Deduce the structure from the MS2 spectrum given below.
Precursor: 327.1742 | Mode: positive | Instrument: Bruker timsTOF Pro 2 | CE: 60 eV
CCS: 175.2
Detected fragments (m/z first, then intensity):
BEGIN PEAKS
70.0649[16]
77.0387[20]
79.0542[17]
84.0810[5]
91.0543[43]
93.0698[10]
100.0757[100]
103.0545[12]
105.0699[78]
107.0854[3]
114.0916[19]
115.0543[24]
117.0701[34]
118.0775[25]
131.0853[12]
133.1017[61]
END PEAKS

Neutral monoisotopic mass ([M+H]+): 327.1742 - 1.0073 = 326.1669 Da
Formula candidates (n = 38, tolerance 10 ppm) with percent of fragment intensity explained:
C14H20F2N6O +0.8 ppm, 100%
C16H26N2O3S +1.6 ppm, 100%
C17H19FN6 +4.3 ppm, 75%
C16H23FN2O4 +8.4 ppm, 100%
C12H22N8OS +9.8 ppm, 100%
Product-ion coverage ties C16H26N2O3S with C14H20F2N6O; formula assigned as C16H26N2O3S (+1.6 ppm, RDBE 5).
Explained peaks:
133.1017 C10H13+, loss of C6H14N2O3S
118.0775 C9H10+, loss of C7H17N2O3S
117.0701 C9H9+, loss of C7H18N2O3S
115.0543 C9H7+, loss of C7H20N2O3S
114.0916 C6H12NO+, loss of C10H15NO2S
100.0757 C5H10NO+, loss of C11H17NO2S; methylene-morpholinium
77.0387 C6H5+, loss of C10H22N2O3S; phenyl
Match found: C16H26N2O3S / Cc1cc(C)c(C)c(S(=O)(=O)NCCN2CCOCC2)c1C
